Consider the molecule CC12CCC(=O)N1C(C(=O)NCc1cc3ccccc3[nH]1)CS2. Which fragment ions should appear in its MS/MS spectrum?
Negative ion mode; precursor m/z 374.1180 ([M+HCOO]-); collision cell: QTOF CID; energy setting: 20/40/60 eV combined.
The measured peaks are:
```text
85.040[3]
96.045[6] "C5H6NO-"
102.002[4] "C3H4NOS-"
122.061[10] "C7H8NO-"
145.077[4] "C9H9N2-"
165.067[13] "C8H9N2O2-"
171.057[7] "C10H7N2O-"
214.099[7] "C12H12N3O-"
231.061[2] "C12H11N2OS-"
294.125[12] "C17H16N3O2-"
328.113[100] "C17H18N3O2S-"
```
